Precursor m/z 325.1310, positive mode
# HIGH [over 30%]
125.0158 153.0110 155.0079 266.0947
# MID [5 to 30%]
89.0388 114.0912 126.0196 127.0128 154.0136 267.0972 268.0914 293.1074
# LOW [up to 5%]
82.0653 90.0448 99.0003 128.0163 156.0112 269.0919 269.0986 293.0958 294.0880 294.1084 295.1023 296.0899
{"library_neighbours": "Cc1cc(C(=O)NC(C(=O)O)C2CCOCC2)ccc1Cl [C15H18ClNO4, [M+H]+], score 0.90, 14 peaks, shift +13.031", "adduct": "[M+H]+", "neutral_mass": "324.1241", "formula": "C16H21ClN2O3", "fragments": "266.0947 C14H17ClNO2+, 153.0110 C8H6ClO+, 125.0158 C7H6Cl+", "diagnostic_ions": "125.0158 = chlorobenzyl", "groups": "amide, methoxy, benzene ring, pyrrolidine, aryl chloride", "smiles": "COCC1(C(=O)NC)CCCN1C(=O)c1cc(C)cc(Cl)c1", "instrument": "Bruker timsTOF Pro 2", "collision_energy": "20/40/60 eV combined", "ccs": "176.4"}
